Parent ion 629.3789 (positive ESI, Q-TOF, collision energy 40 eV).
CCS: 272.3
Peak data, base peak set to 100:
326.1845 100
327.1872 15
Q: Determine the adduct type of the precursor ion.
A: [2M+Na]+
Q: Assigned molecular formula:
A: C17H25N3O2
Q: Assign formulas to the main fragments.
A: 326.1845 C17H25N3NaO2+
